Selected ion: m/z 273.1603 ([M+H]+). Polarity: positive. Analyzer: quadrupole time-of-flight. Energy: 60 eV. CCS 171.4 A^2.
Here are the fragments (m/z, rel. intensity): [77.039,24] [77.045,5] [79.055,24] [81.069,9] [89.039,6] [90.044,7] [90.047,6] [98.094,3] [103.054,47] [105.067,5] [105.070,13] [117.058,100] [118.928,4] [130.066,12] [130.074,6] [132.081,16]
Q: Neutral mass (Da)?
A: 272.1525
Q: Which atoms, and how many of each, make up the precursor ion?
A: C16H21N2O2+
Q: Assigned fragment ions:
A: 117.058 C8H7N+, 79.055 C6H7+, 77.039 C6H5+
Q: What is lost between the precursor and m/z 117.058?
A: C8H14NO2
Q: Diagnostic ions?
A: 77.039 = phenyl
Q: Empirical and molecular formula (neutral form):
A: C16H20N2O2
Q: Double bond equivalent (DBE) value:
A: 8
Q: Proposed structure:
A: N(C(=O)c1cc2cc(C)ccc2[nH]1)C1CCC(O)CC1
